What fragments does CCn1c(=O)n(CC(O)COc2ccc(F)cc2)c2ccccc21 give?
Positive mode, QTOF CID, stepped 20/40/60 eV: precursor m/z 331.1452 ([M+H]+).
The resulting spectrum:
strong (>30%): 119.0611 175.0875 219.1136 331.1456 [C18H20FN2O3+]
medium (5-30%): 103.0550 123.0614 [C8H8F+] 147.0564 151.0562 [C9H8FO+] 163.0872 [C9H11N2O+] 173.0718 201.1031 313.1356 [C18H18FN2O2+]
CCS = 175.5
